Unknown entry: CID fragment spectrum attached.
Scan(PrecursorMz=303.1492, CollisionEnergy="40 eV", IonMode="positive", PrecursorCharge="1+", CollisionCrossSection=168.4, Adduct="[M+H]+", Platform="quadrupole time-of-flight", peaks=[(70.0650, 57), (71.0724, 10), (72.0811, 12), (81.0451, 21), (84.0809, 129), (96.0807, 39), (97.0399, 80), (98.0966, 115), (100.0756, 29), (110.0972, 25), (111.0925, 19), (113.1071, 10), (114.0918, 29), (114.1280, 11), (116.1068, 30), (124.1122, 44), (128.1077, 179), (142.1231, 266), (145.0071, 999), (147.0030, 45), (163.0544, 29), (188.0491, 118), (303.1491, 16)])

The [M+H]+ assignment implies a neutral mass of 303.1492 - 1.0073 = 302.1419 Da.
There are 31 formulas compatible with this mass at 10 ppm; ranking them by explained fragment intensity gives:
C12H22N4O3S +2.2 ppm, 98%
C14H23ClN2O3 +7.3 ppm, 97%
C13H23N2O4P +7.9 ppm, 97%
C12H19F5N2O +0.6 ppm, 94%
C10H24FN2O5P +4.1 ppm, 88%
Preferred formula C12H22N4O3S -- +2.2 ppm, RDBE 4, strongest fragment support.
Reading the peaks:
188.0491 C6H10N3O2S+, loss of C6H13NO
145.0071 C4H5N2O2S+, loss of C8H18N2O
142.1231 C8H16NO+, loss of C4H7N3O2S
128.1077 C7H14NO+, loss of C5H9N3O2S
124.1122 C8H14N+, loss of C4H9N3O3S
98.0966 C6H12N+, loss of C6H11N3O3S
96.0807 C6H10N+, loss of C6H13N3O3S
84.0809 C5H10N+, loss of C7H13N3O3S
70.0650 C4H8N+, loss of C8H15N3O3S
Likely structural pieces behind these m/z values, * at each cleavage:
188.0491 *CCNS(=O)(=O)c1cnn(C)c1
145.0071 *S(=O)(=O)c1cnn(C)c1
142.1231 *CCN1CC(C)OC(C)C1
128.1077 *CN1CC(C)OC(C)C1
Candidate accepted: CC1CN(CCNS(=O)(=O)c2cnn(C)c2)CC(C)O1, C12H22N4O3S.
